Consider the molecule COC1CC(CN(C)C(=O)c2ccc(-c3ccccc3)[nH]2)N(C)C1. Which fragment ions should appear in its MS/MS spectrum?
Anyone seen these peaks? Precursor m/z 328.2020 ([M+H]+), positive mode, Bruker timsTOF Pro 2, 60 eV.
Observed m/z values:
(170.061, 39); (142.066, 7); (128.108, 23); (115.055, 100); (96.081, 16)
(94.066, 8); (81.058, 4); (80.050, 3)
Ion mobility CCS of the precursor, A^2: 181.6
